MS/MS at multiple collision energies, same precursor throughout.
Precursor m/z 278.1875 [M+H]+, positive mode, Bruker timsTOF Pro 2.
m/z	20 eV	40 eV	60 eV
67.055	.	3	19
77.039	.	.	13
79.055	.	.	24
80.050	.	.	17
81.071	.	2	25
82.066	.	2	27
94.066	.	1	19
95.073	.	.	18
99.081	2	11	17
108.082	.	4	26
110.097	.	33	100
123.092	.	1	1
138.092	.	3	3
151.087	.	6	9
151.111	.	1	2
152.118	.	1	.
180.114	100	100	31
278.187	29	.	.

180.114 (C9H14N3O+) dominates at low energy and 110.097 (C7H12N+) at high energy.
{"fragments": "180.114 C9H14N3O+, 110.097 C7H12N+, 108.082 C7H10N+, 99.081 C6H11O+, 95.073 C6H9N+, 94.066 C6H8N+, 82.066 C5H8N+, 81.071 C6H9+", "formula": "C15H23N3O2", "smiles": "COC1(c2noc(C34CCCN(CC3)C4)n2)CCCC1"}
